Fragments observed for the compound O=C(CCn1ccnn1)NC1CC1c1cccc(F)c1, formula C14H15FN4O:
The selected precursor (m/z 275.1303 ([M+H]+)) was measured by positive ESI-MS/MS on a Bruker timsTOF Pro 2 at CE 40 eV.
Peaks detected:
109.045 16 C7H6F+
115.055 48 C9H7+
133.045 24 C9H6F+
135.061 100 C9H8F+
